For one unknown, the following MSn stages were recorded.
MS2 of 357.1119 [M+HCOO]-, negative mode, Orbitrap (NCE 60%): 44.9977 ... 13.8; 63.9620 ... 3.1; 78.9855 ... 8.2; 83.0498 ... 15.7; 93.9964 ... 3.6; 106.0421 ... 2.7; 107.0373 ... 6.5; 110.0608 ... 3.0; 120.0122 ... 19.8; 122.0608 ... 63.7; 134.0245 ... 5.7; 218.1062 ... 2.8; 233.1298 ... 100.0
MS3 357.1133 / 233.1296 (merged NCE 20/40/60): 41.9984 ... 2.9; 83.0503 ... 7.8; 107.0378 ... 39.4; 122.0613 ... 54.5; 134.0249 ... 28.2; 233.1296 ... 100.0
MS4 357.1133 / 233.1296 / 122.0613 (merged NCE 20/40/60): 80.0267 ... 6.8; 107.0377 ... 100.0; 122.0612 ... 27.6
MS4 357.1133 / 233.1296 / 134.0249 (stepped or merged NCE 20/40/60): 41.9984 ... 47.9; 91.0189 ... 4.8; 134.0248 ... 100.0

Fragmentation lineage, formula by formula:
C15H21N2O6S-, minus C2H4O4S gives C13H17N2O2-, minus C6H9NO gives C7H8NO-
C15H21N2O6S-, minus C2H4O4S gives C13H17N2O2-, minus C6H13N gives C7H4NO2-
Question: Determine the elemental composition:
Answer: C14H20N2O4S
Question: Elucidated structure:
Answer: N1(S(C)(=O)=O)CCCC(C(=O)Nc2ccccc2OC)C1
Question: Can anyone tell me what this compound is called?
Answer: N-(2-methoxyphenyl)-1-(methylsulfonyl)piperidine-3-carboxamide
